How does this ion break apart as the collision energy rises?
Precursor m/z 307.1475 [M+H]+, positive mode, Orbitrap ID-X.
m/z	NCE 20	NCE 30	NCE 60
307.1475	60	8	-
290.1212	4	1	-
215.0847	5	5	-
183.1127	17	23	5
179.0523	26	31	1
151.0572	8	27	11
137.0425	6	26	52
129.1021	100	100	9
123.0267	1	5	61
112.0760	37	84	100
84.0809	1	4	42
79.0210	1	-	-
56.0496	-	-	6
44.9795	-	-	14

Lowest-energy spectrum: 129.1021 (C6H13N2O+) on top. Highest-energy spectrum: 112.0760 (C6H10NO+) on top.
Formula: C16H22N2O2S
Smiles: Cc1ccc(SCCC(=O)N2CCC(C(N)=O)CC2)cc1
